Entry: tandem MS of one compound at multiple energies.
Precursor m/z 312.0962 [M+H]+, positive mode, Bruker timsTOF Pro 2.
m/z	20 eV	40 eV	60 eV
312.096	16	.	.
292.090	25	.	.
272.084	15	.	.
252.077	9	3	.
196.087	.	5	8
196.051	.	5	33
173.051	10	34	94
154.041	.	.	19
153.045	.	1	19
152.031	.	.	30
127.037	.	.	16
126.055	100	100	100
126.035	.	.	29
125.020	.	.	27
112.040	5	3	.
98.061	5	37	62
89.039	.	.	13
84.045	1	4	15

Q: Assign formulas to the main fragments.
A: 292.090 C14H12F2N3O2+, 272.084 C14H11FN3O2+, 196.051 C11H6N3O+, 173.051 C10H6FN2+, 152.031 C8H4F2N+, 126.055 C6H8NO2+, 125.020 C7H3F2+, 98.061 C5H8NO+
Q: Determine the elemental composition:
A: C14H12F3N3O2
Q: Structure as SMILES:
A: N#Cc1ccc(C(F)(F)F)c(NCCN2C(=O)CCC2=O)c1
